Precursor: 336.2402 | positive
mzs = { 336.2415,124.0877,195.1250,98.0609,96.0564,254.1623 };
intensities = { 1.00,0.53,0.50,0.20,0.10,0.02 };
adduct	[M+H]+
neutral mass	335.2321
candidate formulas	C17H29N5O2 (+2.4 ppm), C15H34N3O3P (-2.6 ppm), C17H37NOS2 (+3.8 ppm); 11 CHNOPSFCl formulas within 10 ppm
formula	C17H29N5O2
fragments	195.1250 C9H15N4O+; 124.0877 C6H10N3+; 98.0609 C5H8NO+; 96.0564 C4H6N3+
name	N-cyclohexyl-2-[2-(4-ethyl-4H-1,2,4-triazol-3-yl)morpholin-4-yl]-N-methylacetamide
smiles	CCn1cnnc1C1CN(CC(=O)N(C)C2CCCCC2)CCO1
instrument	Bruker timsTOF Pro 2
collision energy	stepped 20/40/60 eV
ccs	182.8
